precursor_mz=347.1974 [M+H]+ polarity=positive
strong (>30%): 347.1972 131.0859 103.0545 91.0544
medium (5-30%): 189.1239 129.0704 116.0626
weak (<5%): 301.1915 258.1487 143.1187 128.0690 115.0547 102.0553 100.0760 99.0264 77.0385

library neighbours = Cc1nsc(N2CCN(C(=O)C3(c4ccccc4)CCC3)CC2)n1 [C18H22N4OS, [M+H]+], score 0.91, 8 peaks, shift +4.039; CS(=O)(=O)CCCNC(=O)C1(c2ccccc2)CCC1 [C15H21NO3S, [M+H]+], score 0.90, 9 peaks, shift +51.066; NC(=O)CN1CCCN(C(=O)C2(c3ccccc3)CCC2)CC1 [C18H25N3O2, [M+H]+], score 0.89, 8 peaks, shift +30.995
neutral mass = 346.1893
candidate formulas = C19H26N2O4 (+2.5 ppm), C15H30F3O3P (+4.8 ppm), C9H28Cl2N10 (+7.4 ppm), C24H26O2 (-9.1 ppm); 39 CHNOPSFCl formulas within 10 ppm
formula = C19H26N2O4
fragments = 258.1487 C16H20NO2+, 189.1239 C8H17N2O3+, 131.0859 C10H11+, 129.0704 C10H9+, 128.0690 C6H10NO2+, 116.0626 C9H8+, 103.0545 C8H7+, 91.0544 C7H7+
diagnostic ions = 100.0760 = methylene-morpholinium, 77.0385 = phenyl
rdbe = 8
name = 2-[methyl({[4-(1-phenylcyclobutanecarbonyl)morpholin-2-yl]methyl})amino]acetic acid
smiles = c1cccc(C2(C(=O)N3CCOC(CN(C)CC(=O)O)C3)CCC2)c1
instrument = Bruker timsTOF Pro 2
collision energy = 20/40/60 eV combined
ccs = 177.8
